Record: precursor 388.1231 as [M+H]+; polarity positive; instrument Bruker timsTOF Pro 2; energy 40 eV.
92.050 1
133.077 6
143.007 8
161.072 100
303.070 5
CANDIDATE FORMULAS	C20H19ClFN3O2 (+2.2 ppm), C17H17N5O6 (-5.3 ppm), C13H24ClFN3O5P (+8.3 ppm); 125 CHNOPSFCl formulas within 10 ppm
FORMULA	C20H19ClFN3O2
FRAGMENTS	143.007 C7H5ClF+
SMILES	Cn1c(=O)n(CC(=O)N(Cc2c(F)cccc2Cl)C2CC2)c2ccccc21
